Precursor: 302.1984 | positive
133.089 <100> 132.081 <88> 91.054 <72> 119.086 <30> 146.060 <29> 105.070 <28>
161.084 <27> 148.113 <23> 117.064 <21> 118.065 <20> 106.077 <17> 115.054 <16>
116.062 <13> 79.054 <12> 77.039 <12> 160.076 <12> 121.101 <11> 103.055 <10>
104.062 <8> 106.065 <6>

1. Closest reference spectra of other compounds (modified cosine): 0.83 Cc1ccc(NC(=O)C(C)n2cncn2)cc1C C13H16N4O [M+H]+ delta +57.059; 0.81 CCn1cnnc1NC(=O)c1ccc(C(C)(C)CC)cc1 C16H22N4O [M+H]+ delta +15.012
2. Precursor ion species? [M+H]+
3. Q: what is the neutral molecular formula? C16H23N5O
4. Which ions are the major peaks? 146.060 C9H8NO+, 133.089 C9H11N+, 132.081 C9H10N+, 119.086 C9H11+, 105.070 C8H9+
5. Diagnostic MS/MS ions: 77.039 = phenyl
6. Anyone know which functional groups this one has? amide; benzene ring
7. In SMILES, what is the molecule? Cc1cc(C)c(NC(=O)Cn2nnnc2C(C)(C)C)c(C)c1
8. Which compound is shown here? 2-(5-tert-butyl-1H-1,2,3,4-tetrazol-1-yl)-N-(2,4,6-trimethylphenyl)acetamide
9. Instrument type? Bruker timsTOF Pro 2
10. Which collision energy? 60 eV
11. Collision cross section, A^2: 179.6
